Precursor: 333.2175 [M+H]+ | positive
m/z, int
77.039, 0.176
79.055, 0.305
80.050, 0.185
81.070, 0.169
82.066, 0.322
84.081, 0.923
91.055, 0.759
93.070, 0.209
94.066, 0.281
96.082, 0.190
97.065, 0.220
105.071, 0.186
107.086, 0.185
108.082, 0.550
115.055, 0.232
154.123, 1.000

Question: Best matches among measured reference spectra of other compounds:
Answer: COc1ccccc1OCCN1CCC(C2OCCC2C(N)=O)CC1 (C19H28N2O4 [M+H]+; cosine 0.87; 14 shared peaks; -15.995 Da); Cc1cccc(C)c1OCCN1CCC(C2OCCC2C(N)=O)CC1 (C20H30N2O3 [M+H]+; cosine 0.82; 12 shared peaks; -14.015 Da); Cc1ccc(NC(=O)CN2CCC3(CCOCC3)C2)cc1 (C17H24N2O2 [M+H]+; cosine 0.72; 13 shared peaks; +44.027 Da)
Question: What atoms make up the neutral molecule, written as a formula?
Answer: C19H28N2O3
Question: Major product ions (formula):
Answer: 154.123 C9H16NO+; 91.055 C7H7+; 84.081 C5H10N+
Question: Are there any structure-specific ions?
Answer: 84.081 = tetrahydropyridinium (piperidine type)
Question: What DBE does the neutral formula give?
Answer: 7
Question: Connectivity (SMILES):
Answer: Cc1ccccc1OCCN1CCC(C2OCCC2C(N)=O)CC1
Question: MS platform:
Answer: Bruker timsTOF Pro 2
Question: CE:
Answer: 60 eV
Question: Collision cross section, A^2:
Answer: 181.3
